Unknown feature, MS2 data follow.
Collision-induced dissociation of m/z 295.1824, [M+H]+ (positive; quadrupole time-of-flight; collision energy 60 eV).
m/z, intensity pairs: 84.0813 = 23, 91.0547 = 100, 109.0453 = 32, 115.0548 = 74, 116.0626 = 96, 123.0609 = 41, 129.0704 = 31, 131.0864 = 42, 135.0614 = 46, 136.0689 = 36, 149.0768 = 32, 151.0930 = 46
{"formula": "C16H23FN2O2", "smiles": "Fc1c(C)cc(C(C)NC(=O)N2CCCC(O)C2)cc1C", "name": "N-[1-(4-fluoro-3,5-dimethylphenyl)ethyl]-3-hydroxypiperidine-1-carboxamide"}
